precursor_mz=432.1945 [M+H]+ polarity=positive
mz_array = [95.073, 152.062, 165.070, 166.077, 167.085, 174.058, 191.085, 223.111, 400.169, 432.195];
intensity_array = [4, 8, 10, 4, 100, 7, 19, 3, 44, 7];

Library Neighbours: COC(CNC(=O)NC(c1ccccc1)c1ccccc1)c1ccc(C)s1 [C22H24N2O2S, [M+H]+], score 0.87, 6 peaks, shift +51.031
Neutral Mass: 431.1879
Formula: C22H29N3O4S
Smiles: COC1(CNC(=O)NC(c2ccccc2)c2ccccc2)CCN(S(C)(=O)=O)CC1
Instrument: Orbitrap ID-X
Collision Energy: stepped or merged NCE 15/20/60
